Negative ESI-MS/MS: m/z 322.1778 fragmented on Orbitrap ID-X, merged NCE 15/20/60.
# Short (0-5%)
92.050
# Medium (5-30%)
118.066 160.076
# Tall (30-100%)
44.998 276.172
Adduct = [M+HCOO]-
Neutral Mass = 277.1790
Precursor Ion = C16H24N3O4-
Fragments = 276.172 C15H22N3O2-; 160.076 C10H10NO-; 118.066 C8H8N-; 92.050 C6H6N-
Neutral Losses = CH2O2 (formic acid from the adduct) to 276.172
Formula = C15H23N3O2
Rdbe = 6
Groups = amide, secondary amine, benzene ring
Smiles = CNCCCC(=O)NC(C)c1cccc(NC(C)=O)c1
